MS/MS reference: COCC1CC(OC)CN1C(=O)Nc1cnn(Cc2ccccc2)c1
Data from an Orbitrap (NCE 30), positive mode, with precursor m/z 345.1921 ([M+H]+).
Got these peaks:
BIG PEAKS (> 30 %): 91.054, 114.092, 146.118. MID-SIZE PEAKS (5–30 %): 82.065.
